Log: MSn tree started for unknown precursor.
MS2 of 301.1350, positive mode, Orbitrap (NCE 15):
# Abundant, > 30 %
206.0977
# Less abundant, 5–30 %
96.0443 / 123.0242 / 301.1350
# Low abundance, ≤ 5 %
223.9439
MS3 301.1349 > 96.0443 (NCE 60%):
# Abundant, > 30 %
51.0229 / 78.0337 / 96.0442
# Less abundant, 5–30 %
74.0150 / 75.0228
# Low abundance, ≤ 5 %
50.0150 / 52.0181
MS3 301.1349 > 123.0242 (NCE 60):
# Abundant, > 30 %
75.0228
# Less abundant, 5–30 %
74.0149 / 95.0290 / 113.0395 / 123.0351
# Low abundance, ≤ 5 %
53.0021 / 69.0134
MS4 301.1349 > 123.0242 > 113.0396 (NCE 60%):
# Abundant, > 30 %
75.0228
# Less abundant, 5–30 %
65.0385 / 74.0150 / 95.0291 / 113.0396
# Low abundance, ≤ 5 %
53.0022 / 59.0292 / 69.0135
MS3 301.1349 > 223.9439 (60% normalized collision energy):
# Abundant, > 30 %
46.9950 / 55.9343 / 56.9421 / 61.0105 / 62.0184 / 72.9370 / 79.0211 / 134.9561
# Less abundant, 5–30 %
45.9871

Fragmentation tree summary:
C17H18FN2O2+ -(C12H12FNO)-> C5H6NO+
C17H18FN2O2+ -(C10H14N2O)-> C7H4FO+
{"adduct": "[M+H]+", "formula": "C17H17FN2O2", "smiles": "O=C(c1ccccc1F)N1CCC(Oc2ccccn2)CC1"}
